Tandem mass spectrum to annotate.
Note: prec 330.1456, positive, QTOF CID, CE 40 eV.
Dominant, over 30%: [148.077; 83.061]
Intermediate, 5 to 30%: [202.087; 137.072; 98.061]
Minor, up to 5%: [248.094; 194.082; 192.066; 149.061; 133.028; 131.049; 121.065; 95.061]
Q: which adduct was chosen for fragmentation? [M+H]+
Exact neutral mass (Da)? 329.1376
Elemental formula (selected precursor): C17H20N3O4+
Major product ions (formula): 148.077 C9H10NO+, 137.072 C7H9N2O+, 83.061 C4H7N2+
Q: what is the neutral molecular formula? C17H19N3O4
Groups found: carboxylic acid; amide; benzene ring; pyrazole
Resolved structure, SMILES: Cc1cnn(CCC(=O)N2CCOc3ccccc3C2C(=O)O)c1
Compound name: 4-[3-(4-methyl-1H-pyrazol-1-yl)propanoyl]-2,3,4,5-tetrahydro-1,4-benzoxazepine-5-carboxylic acid
